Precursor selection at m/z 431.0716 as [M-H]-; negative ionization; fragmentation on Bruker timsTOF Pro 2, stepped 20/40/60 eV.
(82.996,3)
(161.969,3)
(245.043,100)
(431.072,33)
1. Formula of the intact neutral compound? C18H19F3N2O3S2
2. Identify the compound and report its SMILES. O=C(Cc1cccc(C(F)(F)F)c1)N1CCC(NS(=O)(=O)c2cccs2)CC1
